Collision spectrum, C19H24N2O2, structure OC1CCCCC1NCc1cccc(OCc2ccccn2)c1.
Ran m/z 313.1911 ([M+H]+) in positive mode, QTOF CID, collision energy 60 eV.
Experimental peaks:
65.039:16 78.034:17 91.055:16 92.050:100 117.058:11 128.061:11 130.066:11 152.063:10 154.066:56 167.074:17 168.081:41 170.097:33 180.082:31 183.069:27 196.077:38 198.092:11
